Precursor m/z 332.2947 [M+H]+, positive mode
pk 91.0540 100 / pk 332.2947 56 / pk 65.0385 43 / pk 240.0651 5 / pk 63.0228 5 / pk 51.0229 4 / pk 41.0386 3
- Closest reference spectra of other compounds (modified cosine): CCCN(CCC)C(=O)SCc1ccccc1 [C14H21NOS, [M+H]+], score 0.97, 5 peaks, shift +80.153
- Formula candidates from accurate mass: C22H37NO (-0.3 ppm), C19H38FNO2 (-3.7 ppm), C15H34FN7 (+4.4 ppm)
- Give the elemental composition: C22H37NO
- formula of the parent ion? C22H38NO+
- Rings/DBs: 5
- Which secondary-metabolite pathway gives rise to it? Fatty acids; Fatty amides; N-acyl amines
- Exam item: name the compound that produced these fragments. N-Benzylpentadecanamide
- Suggested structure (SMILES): CCCCCCCCCCCCCCC(=O)NCc1ccccc1
- Which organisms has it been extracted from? Lepidium meyenii
- MS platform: Orbitrap ID-X, MSn scans merged into one pseudo-MS2
- Collision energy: stepped or merged NCE 20/30/40/60
